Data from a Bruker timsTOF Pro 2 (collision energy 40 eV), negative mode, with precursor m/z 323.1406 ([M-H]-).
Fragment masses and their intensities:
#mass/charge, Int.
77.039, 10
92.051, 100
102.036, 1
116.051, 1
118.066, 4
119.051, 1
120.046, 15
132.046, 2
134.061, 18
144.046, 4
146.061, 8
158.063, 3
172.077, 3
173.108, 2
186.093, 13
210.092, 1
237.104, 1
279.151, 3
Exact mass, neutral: 324.1474. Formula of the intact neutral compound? C19H20N2O3. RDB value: 11. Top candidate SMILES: c1cc(C(=O)O)cc(C(=O)N2CCCC(Nc3ccccc3)C2)c1.
